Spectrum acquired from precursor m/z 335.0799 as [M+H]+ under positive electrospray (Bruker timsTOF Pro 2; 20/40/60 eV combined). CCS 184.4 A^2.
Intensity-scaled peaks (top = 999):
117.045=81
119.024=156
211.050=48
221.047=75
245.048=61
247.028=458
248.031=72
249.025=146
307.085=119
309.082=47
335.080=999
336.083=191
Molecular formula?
C16H15ClN2O4
Suggested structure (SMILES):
O=C(Nc1ccc(Oc2ccc(Cl)cc2)nc1)C1COCCO1
